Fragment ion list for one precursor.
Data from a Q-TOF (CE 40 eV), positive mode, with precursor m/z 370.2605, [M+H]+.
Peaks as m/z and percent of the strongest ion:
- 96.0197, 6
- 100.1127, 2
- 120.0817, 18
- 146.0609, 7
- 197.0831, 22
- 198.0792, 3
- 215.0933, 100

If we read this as [M+H]+, the neutral should be 370.2605 - 1.0073 = 369.2532 Da.
10 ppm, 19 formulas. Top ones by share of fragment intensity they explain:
C21H31N5O +1.0 ppm, 100%
C13H35N7O3S +2.7 ppm, 78%
C19H36N3O2P -3.5 ppm, 95%
C20H35NO5 +4.6 ppm, 95%
C18H37F2NO2S +5.2 ppm, 80%
Top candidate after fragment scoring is C21H31N5O at +1.0 ppm with RDBE 9.
Explained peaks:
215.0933 C11H11N4O+, loss of C10H21N
197.0831 C11H9N4+, loss of C10H23NO
146.0609 C9H8NO+, loss of C12H24N4
120.0817 C8H10N+, loss of C13H22N4O
96.0197 C3H2N3O+, loss of C18H30N2
Conclusion: 1-tert-butyl-N-[2-(4-methylpiperidin-1-yl)-2-phenylethyl]-1H-1,2,4-triazole-3-carboxamide, C21H31N5O, CC1CCN(C(CNC(=O)c2ncn(C(C)(C)C)n2)c2ccccc2)CC1.
